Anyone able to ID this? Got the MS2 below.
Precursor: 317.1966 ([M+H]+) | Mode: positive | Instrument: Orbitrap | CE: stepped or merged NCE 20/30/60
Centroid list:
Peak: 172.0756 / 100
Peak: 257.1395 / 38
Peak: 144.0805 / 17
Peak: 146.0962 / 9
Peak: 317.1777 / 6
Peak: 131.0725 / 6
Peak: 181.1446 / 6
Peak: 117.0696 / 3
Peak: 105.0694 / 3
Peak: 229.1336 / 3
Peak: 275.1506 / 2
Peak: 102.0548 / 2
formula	C17H24N4O2
groups	amide, benzene ring
smiles	Cc1ccc(-n2cc(C(=O)NCCCOC(C)C)nn2)cc1C
name	1-(3,4-dimethylphenyl)-N-[3-(propan-2-yloxy)propyl]-1H-1,2,3-triazole-4-carboxamide
